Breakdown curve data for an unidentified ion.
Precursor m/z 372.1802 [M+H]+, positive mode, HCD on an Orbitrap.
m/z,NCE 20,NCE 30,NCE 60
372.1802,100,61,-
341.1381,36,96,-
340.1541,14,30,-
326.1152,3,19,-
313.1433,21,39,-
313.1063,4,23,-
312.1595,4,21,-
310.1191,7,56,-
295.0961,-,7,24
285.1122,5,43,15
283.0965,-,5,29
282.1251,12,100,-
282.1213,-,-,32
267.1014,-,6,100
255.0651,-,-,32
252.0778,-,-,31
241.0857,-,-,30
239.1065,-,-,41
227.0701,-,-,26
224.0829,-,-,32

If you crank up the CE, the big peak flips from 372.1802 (C21H26NO5+) to 267.1014 (C17H15O3+).
{"fragments": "341.1381 C20H21O5+; 340.1541 C20H22NO4+; 326.1152 C19H18O5+; 313.1433 C19H21O4+; 313.1063 C18H17O5+; 312.1595 C19H22NO3+; 310.1191 C19H18O4+; 295.0961 C18H15O4+", "formula": "C21H25NO5", "np_class": "Alkaloids; Tyrosine alkaloids", "name": "Demecolcine", "smiles": "CNC1CCc2cc(OC)c(OC)c(OC)c2-c2ccc(OC)c(=O)cc21", "main_family": "Colchicaceae"}
